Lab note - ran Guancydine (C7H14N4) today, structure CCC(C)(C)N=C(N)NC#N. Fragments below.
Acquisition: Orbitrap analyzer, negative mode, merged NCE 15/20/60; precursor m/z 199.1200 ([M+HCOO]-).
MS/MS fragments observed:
Peak m/z	41.0141	44.9978	83.0360	95.0611	111.0926	153.1145
height	20	18	5	5	13	100
